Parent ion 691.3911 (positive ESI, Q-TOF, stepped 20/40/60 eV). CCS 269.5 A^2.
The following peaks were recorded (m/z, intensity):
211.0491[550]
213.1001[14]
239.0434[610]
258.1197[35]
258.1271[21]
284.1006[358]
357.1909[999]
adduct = [2M+Na]+
formula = C17H26N4O3
smiles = CC(C)CNC(=O)NC(=O)CNC(C(=O)N(C)C)c1ccccc1
